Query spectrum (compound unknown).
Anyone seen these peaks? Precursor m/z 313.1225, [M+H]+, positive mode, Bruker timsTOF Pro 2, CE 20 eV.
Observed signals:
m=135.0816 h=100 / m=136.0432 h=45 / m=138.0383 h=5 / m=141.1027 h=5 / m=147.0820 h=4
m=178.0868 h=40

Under [M+H]+, neutral M equals 313.1225 - 1.0073 = 312.1152 Da.
50 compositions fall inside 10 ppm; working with C14H20N2O4S (+2.7 ppm; RDBE 6).
Sub-formulas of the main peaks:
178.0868 C10H12NO2+, loss of C4H9NO2S
136.0432 C4H10NO2S+, loss of C10H11NO2
135.0816 C9H11O+, loss of C5H10N2O3S
Formula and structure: C14H20N2O4S; COc1cc(C)cc(CNC(=O)N2CCS(=O)(=O)CC2)c1
